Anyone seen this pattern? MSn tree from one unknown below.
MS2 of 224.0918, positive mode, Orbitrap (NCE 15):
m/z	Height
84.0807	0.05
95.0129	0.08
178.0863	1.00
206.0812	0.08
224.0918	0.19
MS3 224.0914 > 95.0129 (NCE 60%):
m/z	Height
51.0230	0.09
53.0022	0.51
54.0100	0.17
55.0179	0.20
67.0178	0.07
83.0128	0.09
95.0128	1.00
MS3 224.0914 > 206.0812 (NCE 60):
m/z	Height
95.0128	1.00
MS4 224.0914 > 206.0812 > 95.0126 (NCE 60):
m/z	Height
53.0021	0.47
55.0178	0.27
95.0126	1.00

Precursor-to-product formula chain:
C11H14NO4+ -(C6H11NO2)-> C5H3O2+
C11H14NO4+ -(H2O)-> C11H12NO3+ -(C6H9NO)-> C5H3O2+
ADDUCT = [M+H]+
FORMULA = C11H13NO4
NAME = 1-(furan-2-carbonyl)piperidine-2-carboxylic acid
SMILES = O=C(O)C1CCCCN1C(=O)c1ccco1
